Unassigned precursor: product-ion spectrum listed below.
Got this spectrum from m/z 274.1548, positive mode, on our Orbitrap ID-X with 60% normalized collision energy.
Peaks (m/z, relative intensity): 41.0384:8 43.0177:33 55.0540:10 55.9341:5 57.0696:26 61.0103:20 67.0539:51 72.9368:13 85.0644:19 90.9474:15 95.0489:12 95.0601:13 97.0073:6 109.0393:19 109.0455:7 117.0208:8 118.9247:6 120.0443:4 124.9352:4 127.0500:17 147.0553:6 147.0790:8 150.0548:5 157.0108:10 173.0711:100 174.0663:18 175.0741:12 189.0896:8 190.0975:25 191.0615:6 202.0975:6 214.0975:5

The [M+H]+ assignment implies a neutral mass of 274.1548 - 1.0073 = 273.1475 Da.
Within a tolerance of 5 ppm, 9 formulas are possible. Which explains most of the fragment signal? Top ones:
C15H19N3O2 -0.7 ppm, 83%
C7H21ClFN7O -1.8 ppm, 32%
C10H20ClN7 +2.4 ppm, 60%
C8H16FN9O +4.9 ppm, 76%
C12H20FN3O3 -4.9 ppm, 41%
Formula C15H19N3O2 matches the most product ion signal (-0.7 ppm, 8 rings plus double bonds).
Peak-by-peak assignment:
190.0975 C10H12N3O+, loss of C5H8O
174.0663 C9H8N3O+, loss of C6H12O
173.0711 C10H9N2O+, loss of C5H11NO
85.0644 C5H9O+, loss of C10H11N3O
67.0539 C5H7+, loss of C10H13N3O2
57.0696 C4H9+, loss of C11H11N3O2; butyl cation
43.0177 C2H3O+, loss of C13H17N3O
Here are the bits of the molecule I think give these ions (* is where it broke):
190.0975 *Nc1nc2ccc(OC)cc2nc1C
173.0711 *c1nc2ccc(OC)cc2nc1C
85.0644 *CC1CCCO1
The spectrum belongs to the C15H19N3O2 compound COc1ccc2nc(NCC3CCCO3)c(C)nc2c1.
